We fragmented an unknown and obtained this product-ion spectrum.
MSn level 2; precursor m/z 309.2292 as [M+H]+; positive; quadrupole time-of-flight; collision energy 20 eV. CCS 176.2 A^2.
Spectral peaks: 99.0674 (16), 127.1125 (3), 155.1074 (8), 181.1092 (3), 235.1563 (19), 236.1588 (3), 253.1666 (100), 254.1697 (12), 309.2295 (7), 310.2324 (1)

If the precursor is [M+H]+, then M = 309.2292 - 1.0073 = 308.2219 Da.
Within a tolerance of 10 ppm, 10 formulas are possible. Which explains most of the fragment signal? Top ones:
C9H28N10S 0.0 ppm, 89%
C16H28N4O2 +2.3 ppm, 91%
C14H33N2O3P -3.1 ppm, 86%
C9H25FN10O +7.3 ppm, 84%
C16H28N4O2 and C9H28N10S tie on the fragments. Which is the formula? C16H28N4O2 (+2.3 ppm, RDBE 5).
Candidate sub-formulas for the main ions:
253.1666 C12H21N4O2+, loss of butene (C4H8)
235.1563 C12H19N4O+, loss of C4H10O
181.1092 C8H13N4O+, loss of C8H16O
155.1074 C9H15O2+, loss of C7H14N4
127.1125 C8H15O+, loss of C8H14N4O
99.0674 C3H7N4+, loss of C13H22O2
Which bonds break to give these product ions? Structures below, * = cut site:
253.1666 *n1ncnc1CNC(=O)C1CCCOC1C(C)C
235.1563 *CCCC(*)C(=O)NCc1ncnn1C(C)(C)C
181.1092 *C(=O)NCc1ncnn1C(C)(C)C
155.1074 *C(=O)C1CCCOC1C(C)C
The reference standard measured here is N-[(1-tert-butyl-1H-1,2,4-triazol-5-yl)methyl]-2-(propan-2-yl)oxane-3-carboxamide, C16H28N4O2, C(C)(C)C1OCCCC1C(=O)NCc1ncnn1C(C)(C)C.
